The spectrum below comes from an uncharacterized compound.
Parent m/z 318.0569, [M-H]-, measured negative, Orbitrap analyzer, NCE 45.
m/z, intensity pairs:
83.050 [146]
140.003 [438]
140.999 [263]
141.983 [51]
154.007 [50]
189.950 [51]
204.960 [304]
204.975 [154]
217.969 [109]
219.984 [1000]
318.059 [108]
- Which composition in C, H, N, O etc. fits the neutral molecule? C13H18ClNO4S
- Functional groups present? alcohol, methoxy, sulfonamide, benzene ring, aryl chloride
- Structure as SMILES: COc1ccc(S(=O)(=O)NCCC(O)C2CC2)cc1Cl
